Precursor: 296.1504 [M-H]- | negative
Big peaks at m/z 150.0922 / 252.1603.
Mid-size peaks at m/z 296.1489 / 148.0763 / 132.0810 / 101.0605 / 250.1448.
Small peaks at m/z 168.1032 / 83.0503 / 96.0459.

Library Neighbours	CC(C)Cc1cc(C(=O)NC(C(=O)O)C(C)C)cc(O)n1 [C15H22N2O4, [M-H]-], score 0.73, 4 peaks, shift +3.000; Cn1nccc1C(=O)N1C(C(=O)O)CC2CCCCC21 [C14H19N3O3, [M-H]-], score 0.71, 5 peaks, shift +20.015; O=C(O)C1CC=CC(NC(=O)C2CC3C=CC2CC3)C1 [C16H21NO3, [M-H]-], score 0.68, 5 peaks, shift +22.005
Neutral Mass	297.1576
Formula	C15H23NO5
Fragments	252.1603 C14H22NO3-, 150.0922 C9H12NO-, 148.0763 C9H10NO-
Groups	carboxylic acid; amide; piperidine
Smiles	O=C(O)C1(C(=O)N2CCC(OCC3CCCO3)CC2)CC1
Instrument	Bruker timsTOF Pro 2
Collision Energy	20 eV
Ccs	188.0
